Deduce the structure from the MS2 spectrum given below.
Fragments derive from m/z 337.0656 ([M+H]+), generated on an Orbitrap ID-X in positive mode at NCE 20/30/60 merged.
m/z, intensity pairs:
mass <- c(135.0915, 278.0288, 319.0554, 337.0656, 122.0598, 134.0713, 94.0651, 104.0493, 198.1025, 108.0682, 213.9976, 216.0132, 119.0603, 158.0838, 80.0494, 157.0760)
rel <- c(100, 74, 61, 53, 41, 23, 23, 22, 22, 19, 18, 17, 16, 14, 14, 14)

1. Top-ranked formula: C14H17BrN4O
2. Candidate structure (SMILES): Cc1nc(C)c(Br)c(N(C)CC(O)c2cccnc2)n1
